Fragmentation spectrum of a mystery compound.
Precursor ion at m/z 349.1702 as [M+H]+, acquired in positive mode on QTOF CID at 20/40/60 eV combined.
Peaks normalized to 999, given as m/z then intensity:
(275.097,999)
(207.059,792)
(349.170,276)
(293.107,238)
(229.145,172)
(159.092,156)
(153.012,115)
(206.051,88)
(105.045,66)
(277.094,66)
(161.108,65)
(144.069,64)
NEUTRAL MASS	348.1620
PRECURSOR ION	C17H25N4O2S+
FRAGMENTS	293.107 C13H17N4O2S+, 275.097 C13H15N4OS+, 207.059 C10H11N2OS+
NEUTRAL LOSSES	C4H8 (butene) to 293.107
FORMULA	C17H24N4O2S
RDBE	8
GROUPS	aniline nitrogen; pyridine; piperidine; pyrazole
SMILES	CC(C)(C)S(=O)(=O)c1ccc(N2CCC(n3cccn3)CC2)cn1
